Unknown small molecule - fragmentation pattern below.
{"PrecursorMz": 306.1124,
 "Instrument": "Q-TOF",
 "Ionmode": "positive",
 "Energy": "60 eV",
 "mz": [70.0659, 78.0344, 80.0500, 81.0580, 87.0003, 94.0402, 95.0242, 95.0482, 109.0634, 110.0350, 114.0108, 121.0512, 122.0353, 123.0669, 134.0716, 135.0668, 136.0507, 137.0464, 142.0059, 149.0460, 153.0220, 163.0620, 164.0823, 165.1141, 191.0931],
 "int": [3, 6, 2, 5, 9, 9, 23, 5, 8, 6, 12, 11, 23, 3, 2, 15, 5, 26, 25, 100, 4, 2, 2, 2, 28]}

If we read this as [M+H]+, the neutral should be 306.1124 - 1.0073 = 305.1051 Da.
Of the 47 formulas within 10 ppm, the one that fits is C14H16ClN5O (+2.6 ppm, RDBE 9).
With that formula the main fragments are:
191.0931 C9H11N4O+, loss of C5H6ClN
149.0460 C6H5N4O+, loss of C8H12ClN
142.0059 C6H5ClNO+, loss of C8H12N4
137.0464 C5H5N4O+, loss of C9H12ClN
122.0353 C5H4N3O+, loss of C9H13ClN2
The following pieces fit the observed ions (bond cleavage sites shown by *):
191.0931 *C(=O)Nc1cncnc1N1CCCC1
142.0059 *C(=O)c1cc(Cl)cn1C
122.0353 *C(=O)Nc1cncnc1*
Candidate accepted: Cn1cc(Cl)cc1C(=O)Nc1cncnc1N1CCCC1, C14H16ClN5O.
